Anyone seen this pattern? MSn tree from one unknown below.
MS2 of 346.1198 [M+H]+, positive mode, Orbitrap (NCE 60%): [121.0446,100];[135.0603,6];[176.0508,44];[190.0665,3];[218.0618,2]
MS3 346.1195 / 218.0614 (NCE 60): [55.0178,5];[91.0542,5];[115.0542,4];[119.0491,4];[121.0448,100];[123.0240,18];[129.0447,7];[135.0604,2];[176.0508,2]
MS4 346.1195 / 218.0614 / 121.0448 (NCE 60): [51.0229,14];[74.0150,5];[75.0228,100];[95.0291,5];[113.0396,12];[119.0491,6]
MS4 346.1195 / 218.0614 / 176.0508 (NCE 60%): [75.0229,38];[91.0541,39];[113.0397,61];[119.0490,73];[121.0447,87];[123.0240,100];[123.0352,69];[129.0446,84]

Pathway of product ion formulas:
C17H17FN3O4+, minus C5H8N2O2 gives C12H9FNO2+, minus C2H2O gives C10H7FNO+
Question: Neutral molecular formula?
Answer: C17H16FN3O4
Question: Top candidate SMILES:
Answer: O=C1CCC(NC(=O)CCc2ncc(-c3ccc(F)cc3)o2)C(=O)N1
